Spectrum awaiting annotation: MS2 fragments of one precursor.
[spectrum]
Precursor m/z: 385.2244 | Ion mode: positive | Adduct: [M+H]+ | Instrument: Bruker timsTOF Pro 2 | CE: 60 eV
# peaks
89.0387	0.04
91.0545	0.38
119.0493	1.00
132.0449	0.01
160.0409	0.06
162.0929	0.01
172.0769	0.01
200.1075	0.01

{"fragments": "160.0409 C9H6NO2+, 119.0493 C8H7O+, 91.0545 C7H7+, 89.0387 C7H5+", "formula": "C21H28N4O3", "smiles": "CN(C)Cc1cccc(C(=O)N2CCCCC2c2nnc(C3CCCO3)o2)c1"}
